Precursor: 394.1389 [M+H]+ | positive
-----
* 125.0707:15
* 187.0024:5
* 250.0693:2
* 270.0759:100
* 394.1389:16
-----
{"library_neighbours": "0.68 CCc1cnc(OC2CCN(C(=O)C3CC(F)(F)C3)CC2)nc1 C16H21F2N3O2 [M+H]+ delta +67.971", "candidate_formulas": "C16H28ClN3O2S2 (+1.2 ppm), C19H21F2N3O2S (-1.6 ppm), C21H19N3O5 (-2.2 ppm), C21H22ClF2NO2 (+2.3 ppm); 69 CHNOPSFCl formulas within 5 ppm", "formula": "C19H21F2N3O2S", "fragments": "270.0759 C13H14F2NOS+, 187.0024 C8H5F2OS+, 125.0707 C6H9N2O+", "groups": "amide, thioether, benzene ring, piperidine, pyrimidine", "smiles": "Cc1cc(OC2CCCN(C(=O)c3ccccc3SC(F)F)C2)nc(C)n1", "instrument": "Orbitrap ID-X", "collision_energy": "NCE 15%"}
